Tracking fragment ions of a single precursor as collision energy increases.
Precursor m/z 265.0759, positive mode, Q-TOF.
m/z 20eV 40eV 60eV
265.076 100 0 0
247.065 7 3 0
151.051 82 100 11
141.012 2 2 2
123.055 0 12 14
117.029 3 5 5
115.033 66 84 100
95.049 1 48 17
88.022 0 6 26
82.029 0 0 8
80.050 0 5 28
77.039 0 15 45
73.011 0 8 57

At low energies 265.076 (C11H13N4O2S+) dominates the spectrum; 115.033 (C4H7N2S+) does so at high energies.
Question: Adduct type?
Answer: [M+H]+
Question: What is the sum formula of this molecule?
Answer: C11H12N4O2S
Question: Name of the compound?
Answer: 5,6-dimethyl-N-(5-methyl-1,3-thiazol-2-yl)-3-oxo-2,3-dihydropyridazine-4-carboxamide
Question: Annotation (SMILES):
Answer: Cc1cnc(NC(=O)c2c(C)c(C)n[nH]c2=O)s1
